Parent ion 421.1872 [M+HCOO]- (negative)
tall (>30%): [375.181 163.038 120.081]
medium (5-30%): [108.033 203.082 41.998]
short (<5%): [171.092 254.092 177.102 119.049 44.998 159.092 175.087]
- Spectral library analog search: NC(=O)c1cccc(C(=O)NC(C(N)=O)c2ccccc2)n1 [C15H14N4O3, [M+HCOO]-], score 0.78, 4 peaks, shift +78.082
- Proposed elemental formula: C22H24N4O2
- Deduce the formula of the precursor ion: C23H25N4O4-
- Which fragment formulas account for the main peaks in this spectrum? 375.181 C22H23N4O2-; 254.092 C14H12N3O2-; 203.082 C11H11N2O2-; 171.092 C11H11N2-; 163.038 C7H5N3O2-; 120.081 C8H10N-; 108.033 C5H4N2O-; 41.998 CNO-
- Losses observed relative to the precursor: CH2O2 (formic acid from the adduct) to 375.181
- Any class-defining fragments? 41.998 = cyanate
- Which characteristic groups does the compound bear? amide; benzene ring; pyrazole
- Annotated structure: Cc1cccc(C)c1NC(=O)CNC(=O)c1cnn(Cc2ccccc2)c1C
- Instrument: Orbitrap ID-X, MSn scans merged into one pseudo-MS2
- CE: merged NCE 15/20/40/60
